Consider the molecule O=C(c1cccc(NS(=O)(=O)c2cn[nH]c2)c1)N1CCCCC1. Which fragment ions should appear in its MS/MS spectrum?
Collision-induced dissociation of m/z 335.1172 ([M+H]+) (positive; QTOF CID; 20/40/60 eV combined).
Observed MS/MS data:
mz 91.0422 intensity 14 [C6H5N+]; mz 93.0577 intensity 14 [C6H7N+]; mz 119.0369 intensity 18; mz 130.9913 intensity 9 [C3H3N2O2S+]; mz 150.0917 intensity 11; mz 204.1261 intensity 49 [C12H16N2O+]; mz 250.0286 intensity 85 [C10H8N3O3S+]; mz 335.1184 intensity 100 [C15H19N4O3S+]
CCS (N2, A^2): 179.4
